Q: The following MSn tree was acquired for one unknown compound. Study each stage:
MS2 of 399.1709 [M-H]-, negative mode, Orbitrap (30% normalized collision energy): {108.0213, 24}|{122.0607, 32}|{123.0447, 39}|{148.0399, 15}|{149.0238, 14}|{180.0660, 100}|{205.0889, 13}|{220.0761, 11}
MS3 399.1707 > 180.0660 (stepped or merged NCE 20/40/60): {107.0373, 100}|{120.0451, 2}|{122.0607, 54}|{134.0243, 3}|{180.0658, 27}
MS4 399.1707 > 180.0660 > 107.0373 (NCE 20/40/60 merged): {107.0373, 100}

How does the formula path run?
C25H23N2O3- -(C16H13N)-> C9H10NO3-
1. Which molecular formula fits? C25H24N2O3
2. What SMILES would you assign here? COc1ccccc1OCC(=O)NCC(c1ccccc1)c1c[nH]c2ccccc12
